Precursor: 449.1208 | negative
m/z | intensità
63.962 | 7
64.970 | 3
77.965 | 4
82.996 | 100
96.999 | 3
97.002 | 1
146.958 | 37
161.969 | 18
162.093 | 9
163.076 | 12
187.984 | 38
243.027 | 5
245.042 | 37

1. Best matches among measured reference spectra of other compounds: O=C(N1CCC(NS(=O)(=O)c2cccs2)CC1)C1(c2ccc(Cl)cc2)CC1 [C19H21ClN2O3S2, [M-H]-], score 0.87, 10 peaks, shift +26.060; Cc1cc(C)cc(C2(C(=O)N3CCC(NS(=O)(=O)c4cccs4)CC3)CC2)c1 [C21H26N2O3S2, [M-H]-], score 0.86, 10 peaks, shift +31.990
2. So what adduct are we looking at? [M-H]-
3. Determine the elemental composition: C21H26N2O5S2
4. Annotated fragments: 187.984 C6H6NO2S2-; 146.958 C4H3O2S2-; 82.996 C4H3S-
5. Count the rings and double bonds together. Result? 10
6. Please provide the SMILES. CC1(C)Cc2cccc(OCC(=O)N3CCC(NS(=O)(=O)c4cccs4)CC3)c2O1
7. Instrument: Bruker timsTOF Pro 2
8. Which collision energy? 60 eV
9. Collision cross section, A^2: 206.7
